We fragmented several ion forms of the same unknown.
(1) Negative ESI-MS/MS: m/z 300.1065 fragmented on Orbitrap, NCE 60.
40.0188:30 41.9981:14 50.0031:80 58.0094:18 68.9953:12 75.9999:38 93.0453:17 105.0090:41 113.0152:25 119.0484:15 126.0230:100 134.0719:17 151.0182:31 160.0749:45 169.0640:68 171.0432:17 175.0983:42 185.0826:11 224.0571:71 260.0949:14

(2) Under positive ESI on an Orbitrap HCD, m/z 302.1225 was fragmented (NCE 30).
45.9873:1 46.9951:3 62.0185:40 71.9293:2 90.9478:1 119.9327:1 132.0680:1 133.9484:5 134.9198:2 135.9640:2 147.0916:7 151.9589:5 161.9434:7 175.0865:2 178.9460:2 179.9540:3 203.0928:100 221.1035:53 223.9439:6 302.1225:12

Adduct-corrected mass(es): 301.1138 from 300.1065 as [M-H]-; 301.1152 from 302.1225 as [M+H]+.
{"formula": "C12H14F3N5O", "fragments": "from the [M+H]+ precursor, 203.0928 C10H11N4O+", "smiles": "Cn1nc(C)c(-c2cc(C(=O)NCC(F)(F)F)[nH]n2)c1C"}
